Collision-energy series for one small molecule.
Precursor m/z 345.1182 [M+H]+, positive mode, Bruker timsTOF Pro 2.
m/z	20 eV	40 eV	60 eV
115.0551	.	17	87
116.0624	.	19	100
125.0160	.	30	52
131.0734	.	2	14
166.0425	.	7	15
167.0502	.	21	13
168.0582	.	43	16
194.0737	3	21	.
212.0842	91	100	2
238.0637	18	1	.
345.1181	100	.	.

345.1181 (C16H20ClF2N2O2+) is most intense at low collision energy but is overtaken by 116.0624 (C9H8+) at high collision energy.
Question: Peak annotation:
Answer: 238.0637 C12H13ClNO2+, 212.0842 C11H15ClNO+, 131.0734 C9H9N+, 116.0624 C9H8+
Question: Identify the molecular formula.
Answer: C16H19ClF2N2O2
Question: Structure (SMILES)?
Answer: CC1C(c2cccc(Cl)c2)OCCN1C(=O)NC1CC1C(F)F
Question: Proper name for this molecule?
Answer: (2RS&,3RS&)-2-(3-chlorophenyl)-N-[(1RS,2SR)-2-(difluoromethyl)cyclopropyl]-3-methylmorpholine-4-carboxamide
